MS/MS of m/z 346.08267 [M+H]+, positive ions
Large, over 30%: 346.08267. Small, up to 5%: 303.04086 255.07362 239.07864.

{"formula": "C14H14F3N3O2S", "rdbe": "8", "smiles": "c1cc(Nc2ccc(S(=O)(=O)N(C)C)cn2)cc(C(F)(F)F)c1", "instrument": "Orbitrap ID-X", "collision_energy": "NCE 20"}
